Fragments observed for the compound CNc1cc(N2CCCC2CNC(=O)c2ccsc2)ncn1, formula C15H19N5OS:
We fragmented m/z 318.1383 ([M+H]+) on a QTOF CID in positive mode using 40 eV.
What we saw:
81.0451 = 0.04 (C4H5N2+); 82.9953 = 0.03 (C4H3S+); 110.9903 = 0.93 (C5H3OS+); 125.0827 = 0.04 (C5H9N4+); 137.0825 = 0.63 (C6H9N4+); 149.0843 = 0.03; 150.0903 = 0.03; 163.0979 = 0.17 (C8H11N4+); 191.1295 = 1.00 (C10H15N4+); 318.1388 = 0.10 (C15H20N5OS+)
CCS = 176.3
